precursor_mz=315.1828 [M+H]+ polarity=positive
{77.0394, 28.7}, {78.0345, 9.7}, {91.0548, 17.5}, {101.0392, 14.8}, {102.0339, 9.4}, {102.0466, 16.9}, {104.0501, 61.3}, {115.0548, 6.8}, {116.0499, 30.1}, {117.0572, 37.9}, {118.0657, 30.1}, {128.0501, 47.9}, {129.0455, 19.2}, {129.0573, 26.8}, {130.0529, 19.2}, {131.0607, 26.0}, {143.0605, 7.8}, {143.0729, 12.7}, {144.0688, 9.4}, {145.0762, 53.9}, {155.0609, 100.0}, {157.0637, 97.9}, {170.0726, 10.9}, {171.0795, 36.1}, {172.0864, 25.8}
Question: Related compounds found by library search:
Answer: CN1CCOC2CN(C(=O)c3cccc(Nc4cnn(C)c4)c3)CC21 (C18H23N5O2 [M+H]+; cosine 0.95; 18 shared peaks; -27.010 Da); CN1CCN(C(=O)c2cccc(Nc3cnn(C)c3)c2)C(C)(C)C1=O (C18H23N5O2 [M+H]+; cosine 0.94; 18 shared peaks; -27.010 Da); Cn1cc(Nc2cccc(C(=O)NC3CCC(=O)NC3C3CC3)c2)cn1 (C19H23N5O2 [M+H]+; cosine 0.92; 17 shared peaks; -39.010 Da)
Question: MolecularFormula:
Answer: C17H22N4O2
Question: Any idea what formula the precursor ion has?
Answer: C17H23N4O2+
Question: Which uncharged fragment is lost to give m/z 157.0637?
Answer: C6H14N4O
Question: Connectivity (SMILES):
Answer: CC1CC(NC(=O)c2cccc(Nc3cnn(C)c3)c2)CCO1
Question: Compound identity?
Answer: 3-[(1-methyl-1H-pyrazol-4-yl)amino]-N-(2-methyloxan-4-yl)benzamide
Question: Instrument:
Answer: Bruker timsTOF Pro 2
Question: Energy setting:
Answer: 60 eV
Question: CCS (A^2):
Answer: 181.1
